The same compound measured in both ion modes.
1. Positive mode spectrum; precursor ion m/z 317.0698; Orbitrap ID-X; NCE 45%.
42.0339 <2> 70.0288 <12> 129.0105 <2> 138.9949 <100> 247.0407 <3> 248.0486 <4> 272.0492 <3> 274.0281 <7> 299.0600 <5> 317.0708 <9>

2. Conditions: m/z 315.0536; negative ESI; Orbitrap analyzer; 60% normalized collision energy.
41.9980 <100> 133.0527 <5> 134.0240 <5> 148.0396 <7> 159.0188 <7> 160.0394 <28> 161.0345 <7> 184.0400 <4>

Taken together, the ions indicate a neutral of 316.0625 from 317.0698 as [M+H]+; 316.0609 from 315.0536 as [M-H]-.
{"formula": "C16H13ClN2O3", "fragments": "from the [M-H]- precursor, 41.9980 CNO-", "smiles": "O=C(Nc1ccc2c(c1)C(=O)NCCO2)c1cccc(Cl)c1"}
